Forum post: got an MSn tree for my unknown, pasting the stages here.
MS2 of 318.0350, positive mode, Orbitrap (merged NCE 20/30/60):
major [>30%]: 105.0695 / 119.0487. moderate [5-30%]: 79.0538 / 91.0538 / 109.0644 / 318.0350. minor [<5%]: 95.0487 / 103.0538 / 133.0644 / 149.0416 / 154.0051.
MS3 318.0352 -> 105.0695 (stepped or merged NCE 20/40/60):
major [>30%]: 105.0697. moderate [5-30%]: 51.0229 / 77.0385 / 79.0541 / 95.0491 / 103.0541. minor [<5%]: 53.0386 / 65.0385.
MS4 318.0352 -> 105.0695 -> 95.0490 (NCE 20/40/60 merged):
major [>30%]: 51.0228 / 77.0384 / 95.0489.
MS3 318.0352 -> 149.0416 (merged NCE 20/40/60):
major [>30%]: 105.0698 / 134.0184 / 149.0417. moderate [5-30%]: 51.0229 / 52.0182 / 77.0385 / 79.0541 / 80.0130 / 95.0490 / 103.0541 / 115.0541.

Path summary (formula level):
C16H13ClNO2S+ -(C8H4ClNO2S)-> C8H9+
C16H13ClNO2S+ -(C7H4ClNO2)-> C9H9S+
Q: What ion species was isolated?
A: [M+H]+
Q: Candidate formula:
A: C16H12ClNO2S
Q: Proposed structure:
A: Cc1ccc(C(=O)CSc2nc3cc(Cl)ccc3o2)cc1
